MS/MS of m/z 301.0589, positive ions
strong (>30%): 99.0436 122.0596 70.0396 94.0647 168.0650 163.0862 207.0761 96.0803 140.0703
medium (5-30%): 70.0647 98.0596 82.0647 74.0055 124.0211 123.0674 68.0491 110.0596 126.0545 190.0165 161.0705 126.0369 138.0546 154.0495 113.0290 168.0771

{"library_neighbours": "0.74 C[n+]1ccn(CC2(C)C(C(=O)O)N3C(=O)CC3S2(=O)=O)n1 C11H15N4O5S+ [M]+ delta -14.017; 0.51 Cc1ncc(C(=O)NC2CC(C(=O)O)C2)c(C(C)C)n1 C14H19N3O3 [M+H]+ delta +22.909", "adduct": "[M+H]+", "formula": "C10H12N4O5S", "precursor_ion": "C10H13N4O5S+", "class": "Amino acids, peptides, and analogues", "smiles": "CC1(Cn2ccnn2)C(C(=O)O)N2C(=O)CC2S1(=O)=O", "name": "Tazobactam", "instrument": "Orbitrap ID-X", "collision_energy": "NCE 30%"}
